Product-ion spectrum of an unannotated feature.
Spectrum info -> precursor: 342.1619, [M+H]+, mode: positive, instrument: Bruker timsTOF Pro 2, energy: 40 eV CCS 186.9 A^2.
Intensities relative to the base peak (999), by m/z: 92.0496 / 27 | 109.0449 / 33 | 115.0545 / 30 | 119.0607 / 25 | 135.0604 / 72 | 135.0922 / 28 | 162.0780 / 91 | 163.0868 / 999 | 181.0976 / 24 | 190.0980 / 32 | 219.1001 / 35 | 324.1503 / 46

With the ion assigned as [M+H]+, the free molecule has mass 342.1619 - 1.0073 = 341.1546.
Accurate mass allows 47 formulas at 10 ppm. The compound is C19H20FN3O2 (+2.0 ppm, 11 rings plus double bonds).
Formulas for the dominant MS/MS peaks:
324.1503 C19H19FN3O+, loss of water (H2O)
219.1001 C11H13N3O2+, loss of C8H8F
190.0980 C10H12N3O+, loss of C9H9FO
163.0868 C9H11N2O+, loss of C10H10FNO
162.0780 C9H10N2O+, loss of C10H11FNO
135.0604 C9H8F+, loss of C10H13N3O2
109.0449 C7H6F+, loss of C12H15N3O2; fluorobenzyl
Likely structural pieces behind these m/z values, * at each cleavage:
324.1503 *CCN(CC*)c1ccnc(C(=O)NC2CC2c2ccc(F)cc2)c1
219.1001 *C(*)NC(=O)c1cc(N2CCOCC2)ccn1
163.0868 *c1cc(N2CCOCC2)ccn1
162.0780 *c1cc(N2CCOCC2)ccn1
Name: N-[(1R,2S)-2-(4-fluorophenyl)cyclopropyl]-4-(morpholin-4-yl)pyridine-2-carboxamide; Formula: C19H20FN3O2; SMILES: O=C(NC1CC1c1ccc(F)cc1)c1cc(N2CCOCC2)ccn1
